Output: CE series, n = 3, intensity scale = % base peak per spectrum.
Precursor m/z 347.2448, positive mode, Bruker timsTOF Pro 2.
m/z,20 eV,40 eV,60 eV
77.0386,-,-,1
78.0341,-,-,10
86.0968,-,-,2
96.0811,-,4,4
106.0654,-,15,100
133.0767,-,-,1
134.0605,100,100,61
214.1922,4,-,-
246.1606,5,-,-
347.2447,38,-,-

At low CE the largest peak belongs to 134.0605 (C8H8NO+); by high CE, 106.0654 (C7H8N+) is largest.
Adduct: [M+H]+
Fragments: 134.0605 C8H8NO+, 106.0654 C7H8N+, 78.0341 C5H4N+
Formula: C19H30N4O2
Smiles: CCN(CC)C(=O)CN1CCC(NC(=O)CCc2ccccn2)CC1
Name: N-{1-[(diethylcarbamoyl)methyl]piperidin-4-yl}-3-(pyridin-2-yl)propanamide
